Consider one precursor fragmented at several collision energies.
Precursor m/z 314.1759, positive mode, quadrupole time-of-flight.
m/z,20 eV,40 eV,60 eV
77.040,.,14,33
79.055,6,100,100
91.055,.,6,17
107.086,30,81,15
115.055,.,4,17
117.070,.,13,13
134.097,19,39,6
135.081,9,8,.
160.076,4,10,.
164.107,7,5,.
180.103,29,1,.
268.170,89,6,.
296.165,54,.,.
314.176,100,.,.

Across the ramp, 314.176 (C19H24NO3+) is the base peak at the low end and 79.055 (C6H7+) at the high end.
ADDUCT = [M+H]+
FORMULA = C19H23NO3
SMILES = C1=CC2CCC1CC2C(=O)NCC(C)(C(=O)O)c1ccccc1
